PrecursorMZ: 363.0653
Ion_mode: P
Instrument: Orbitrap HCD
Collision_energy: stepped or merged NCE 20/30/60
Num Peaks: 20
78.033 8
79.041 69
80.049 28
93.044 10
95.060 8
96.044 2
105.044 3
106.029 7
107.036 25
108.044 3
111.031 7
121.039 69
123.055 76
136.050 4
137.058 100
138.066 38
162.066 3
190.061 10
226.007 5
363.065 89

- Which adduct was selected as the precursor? [M+H]+
- What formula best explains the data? C16H12ClFN4O3
- 2D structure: O=C(NNC1CC(=O)N(c2ccc(F)c(Cl)c2)C1=O)c1ccncc1
- Title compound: N'-[1-(3-chloro-4-fluorophenyl)-2,5-dioxopyrrolidin-3-yl]pyridine-4-carbohydrazide
